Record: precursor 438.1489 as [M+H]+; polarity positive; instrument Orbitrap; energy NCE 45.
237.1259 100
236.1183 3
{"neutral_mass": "437.1409", "formula": "C23H23N3O4S", "name": "3,4-DIMETHOXY-N-(2-METHYL-5-{7-METHYLIMIDAZO[1,2-A]PYRIDIN-2-YL}PHENYL)BENZENE-1-SULFONAMIDE", "smiles": "COc1ccc(S(=O)(=O)Nc2cc(-c3cn4ccc(C)cc4n3)ccc2C)cc1OC"}
